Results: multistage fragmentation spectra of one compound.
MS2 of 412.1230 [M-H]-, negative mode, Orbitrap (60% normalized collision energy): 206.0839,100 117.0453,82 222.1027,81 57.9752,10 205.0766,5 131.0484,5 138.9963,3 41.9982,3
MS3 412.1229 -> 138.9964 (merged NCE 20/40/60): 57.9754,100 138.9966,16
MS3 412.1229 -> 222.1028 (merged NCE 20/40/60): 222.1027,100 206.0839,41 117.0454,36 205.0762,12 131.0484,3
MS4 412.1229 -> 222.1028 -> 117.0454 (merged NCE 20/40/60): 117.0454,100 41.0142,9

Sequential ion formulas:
C23H18N5OS- -(C18H15N3)-> C5H3N2OS-
C23H18N5OS- -(C9H6N2OS)-> C14H12N3- -(C7H7N)-> C7H5N2-
- Give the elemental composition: C23H19N5OS
- Give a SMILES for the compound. O=C(Cc1csc(-n2cccc2)n1)NC(c1ccccc1)c1nc2ccccc2[nH]1
